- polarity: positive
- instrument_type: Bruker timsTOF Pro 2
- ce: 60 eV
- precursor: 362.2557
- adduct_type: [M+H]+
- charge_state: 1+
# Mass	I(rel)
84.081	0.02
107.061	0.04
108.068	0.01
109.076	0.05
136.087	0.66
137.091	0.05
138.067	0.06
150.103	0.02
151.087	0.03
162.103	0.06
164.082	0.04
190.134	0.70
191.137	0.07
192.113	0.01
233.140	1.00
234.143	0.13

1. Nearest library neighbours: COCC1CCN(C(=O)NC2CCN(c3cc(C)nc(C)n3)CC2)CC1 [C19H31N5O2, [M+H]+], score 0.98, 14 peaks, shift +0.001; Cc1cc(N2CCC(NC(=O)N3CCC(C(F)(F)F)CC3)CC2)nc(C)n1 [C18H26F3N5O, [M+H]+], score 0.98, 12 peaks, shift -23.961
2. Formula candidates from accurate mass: C19H31N5O2 (+1.8 ppm), C17H36N3O3P (-2.8 ppm), C18H36ClN3O2 (-3.3 ppm), C14H31F4N5O (+5.4 ppm), C17H30F3N5 (+8.6 ppm); 14 CHNOPSFCl formulas within 10 ppm
3. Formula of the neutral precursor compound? C19H31N5O2
4. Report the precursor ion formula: C19H32N5O2+
5. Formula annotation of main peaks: 233.140 C12H17N4O+, 190.134 C11H16N3+, 136.087 C7H10N3+
6. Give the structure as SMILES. N(C(=O)N1CCC(COCC)C1)C1CCN(c2cc(C)nc(C)n2)CC1
